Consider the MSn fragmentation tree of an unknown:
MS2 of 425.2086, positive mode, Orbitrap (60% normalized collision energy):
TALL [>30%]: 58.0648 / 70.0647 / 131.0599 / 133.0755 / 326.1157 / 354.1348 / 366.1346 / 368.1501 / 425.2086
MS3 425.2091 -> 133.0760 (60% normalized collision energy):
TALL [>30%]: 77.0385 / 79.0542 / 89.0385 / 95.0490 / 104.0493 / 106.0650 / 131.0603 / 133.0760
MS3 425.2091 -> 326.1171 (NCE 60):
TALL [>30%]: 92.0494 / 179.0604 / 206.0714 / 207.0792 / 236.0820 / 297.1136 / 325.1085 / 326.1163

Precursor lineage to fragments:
C25H25N6O+ -(C5H11N2)-> C20H14N4O+
- So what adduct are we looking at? [M+H]+
- Formula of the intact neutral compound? C25H24N6O
- 2D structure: CN1CCN(c2ccc3nc(-c4ccc5nc(-c6ccc(O)cc6)[nH]c5c4)[nH]c3c2)CC1
- Molecule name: Pibenzimol
